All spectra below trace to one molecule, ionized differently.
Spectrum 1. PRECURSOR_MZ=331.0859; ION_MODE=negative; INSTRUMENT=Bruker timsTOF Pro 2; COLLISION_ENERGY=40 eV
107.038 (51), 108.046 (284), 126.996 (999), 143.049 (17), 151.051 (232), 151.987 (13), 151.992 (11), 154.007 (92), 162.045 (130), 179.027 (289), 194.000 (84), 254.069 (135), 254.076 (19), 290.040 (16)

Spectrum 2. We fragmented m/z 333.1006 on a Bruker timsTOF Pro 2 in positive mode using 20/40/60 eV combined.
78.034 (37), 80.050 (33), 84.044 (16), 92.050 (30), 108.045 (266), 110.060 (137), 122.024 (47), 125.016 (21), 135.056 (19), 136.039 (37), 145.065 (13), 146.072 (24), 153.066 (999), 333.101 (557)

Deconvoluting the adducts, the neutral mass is 332.0932 from 331.0859 as [M-H]-; 332.0933 from 333.1006 as [M+H]+.
FORMULA: C17H17ClN2O3
FRAGMENTS: from the [M+H]+ precursor, 153.066 C7H9N2O2+; 122.024 C6H4NO2+; 110.060 C6H8NO+; 108.045 C6H6NO+; 78.034 C5H4N+
SMILES: Cn1cc(C(=O)NC2CCCOc3cc(Cl)ccc32)ccc1=O
